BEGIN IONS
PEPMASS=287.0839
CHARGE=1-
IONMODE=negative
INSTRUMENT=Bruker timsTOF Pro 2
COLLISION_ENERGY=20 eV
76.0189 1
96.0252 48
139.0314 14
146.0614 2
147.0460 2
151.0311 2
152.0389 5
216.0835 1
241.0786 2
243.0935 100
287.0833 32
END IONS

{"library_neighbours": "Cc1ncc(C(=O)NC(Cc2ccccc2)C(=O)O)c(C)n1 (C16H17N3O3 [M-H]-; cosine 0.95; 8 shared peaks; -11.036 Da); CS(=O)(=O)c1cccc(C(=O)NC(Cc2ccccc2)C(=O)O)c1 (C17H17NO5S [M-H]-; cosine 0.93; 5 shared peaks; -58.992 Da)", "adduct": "[M-H]-", "formula": "C15H13FN2O3", "fragments": "243.0935 C14H12FN2O-, 152.0389 C7H5FN2O-, 139.0314 C6H4FN2O-, 96.0252 C5H3FN-", "smiles": "O=C(NC(Cc1ccccc1)C(=O)O)c1cncc(F)c1", "name": "(2S)-2-[(5-fluoropyridin-3-yl)formamido]-3-phenylpropanoic acid"}
